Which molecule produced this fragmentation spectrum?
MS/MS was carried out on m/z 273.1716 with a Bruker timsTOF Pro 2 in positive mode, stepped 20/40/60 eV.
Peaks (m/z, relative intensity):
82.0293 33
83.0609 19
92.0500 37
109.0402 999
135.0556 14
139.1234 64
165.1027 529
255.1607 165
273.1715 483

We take [M+H]+, so the intact neutral weighs 273.1716 - 1.0073 = 272.1643 Da.
Neutral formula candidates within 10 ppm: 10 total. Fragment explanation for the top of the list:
C7H22ClFN8 +1.2 ppm, 83%
C12H21FN4O2 -1.9 ppm, 90%
C15H20N4O +2.2 ppm, 100%
C13H25N2O2P -3.8 ppm, 90%
C14H24O5 +7.2 ppm, 9%
The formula C15H20N4O best accounts for the observed fragments, at +2.2 ppm and RDBE 8.
Assigned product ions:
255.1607 C15H19N4+, loss of water (H2O)
165.1027 C9H13N2O+, loss of C6H8N2
139.1234 C8H15N2+, loss of C7H6N2O
109.0402 C5H5N2O+, loss of C10H16N2
92.0500 C6H6N+, loss of C9H15N3O
Result: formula C15H20N4O, SMILES Cc1ccnc(NC(=O)c2cnn(CC(C)C)c2C)c1
